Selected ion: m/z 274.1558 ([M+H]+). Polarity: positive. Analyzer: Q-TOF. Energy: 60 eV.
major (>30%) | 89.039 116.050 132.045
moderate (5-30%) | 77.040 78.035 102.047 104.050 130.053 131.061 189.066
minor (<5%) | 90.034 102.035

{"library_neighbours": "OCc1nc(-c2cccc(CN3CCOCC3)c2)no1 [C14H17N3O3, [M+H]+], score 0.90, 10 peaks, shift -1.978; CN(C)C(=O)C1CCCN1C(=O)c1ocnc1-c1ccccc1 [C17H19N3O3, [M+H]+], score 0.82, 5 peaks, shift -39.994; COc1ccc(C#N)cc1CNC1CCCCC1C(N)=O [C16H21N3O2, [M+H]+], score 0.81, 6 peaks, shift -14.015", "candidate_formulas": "C8H19N9S (+0.4 ppm), C12H20FN3O3 (-1.3 ppm), C15H19N3O2 (+2.9 ppm), C13H24NO3P (-3.1 ppm), C14H24ClNO2 (-3.8 ppm); 13 CHNOPSFCl formulas within 10 ppm", "formula": "C15H19N3O2", "diagnostic_ions": "77.040 = phenyl", "smiles": "OCc1nc(-c2cccc(CN3CCCCC3)c2)no1"}
